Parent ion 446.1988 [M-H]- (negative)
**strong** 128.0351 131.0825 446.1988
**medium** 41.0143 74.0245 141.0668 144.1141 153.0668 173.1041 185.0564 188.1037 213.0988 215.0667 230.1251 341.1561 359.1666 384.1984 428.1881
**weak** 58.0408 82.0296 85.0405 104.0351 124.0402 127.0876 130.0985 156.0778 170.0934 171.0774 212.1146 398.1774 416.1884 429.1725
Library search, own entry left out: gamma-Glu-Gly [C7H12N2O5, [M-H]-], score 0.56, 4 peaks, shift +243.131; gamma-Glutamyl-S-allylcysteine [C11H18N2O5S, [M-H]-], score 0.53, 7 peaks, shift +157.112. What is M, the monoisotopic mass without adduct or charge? 447.2078. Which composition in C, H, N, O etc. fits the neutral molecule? C16H29N7O8. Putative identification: Arg-gly-glu-ser. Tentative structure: NC(N)=NCCCC(N)C(=O)NCC(=O)NC(CCC(=O)O)C(=O)NC(CO)C(=O)O. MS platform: Orbitrap ID-X, MSn scans merged into one pseudo-MS2. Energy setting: stepped or merged NCE 20/30/40/60.
